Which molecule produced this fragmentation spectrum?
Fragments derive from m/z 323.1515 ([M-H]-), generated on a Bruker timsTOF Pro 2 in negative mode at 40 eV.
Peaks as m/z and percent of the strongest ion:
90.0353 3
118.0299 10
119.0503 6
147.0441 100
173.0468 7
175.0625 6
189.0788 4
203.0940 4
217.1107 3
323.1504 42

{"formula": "C18H20N4O2", "smiles": "CC1COC(c2ccccc2)CN1Cc1cc(=O)n2nccc2[nH]1"}
